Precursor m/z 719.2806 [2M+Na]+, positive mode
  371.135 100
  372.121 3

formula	C17H16N8O
instrument	Bruker timsTOF Pro 2
collision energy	40 eV
ccs	243.1
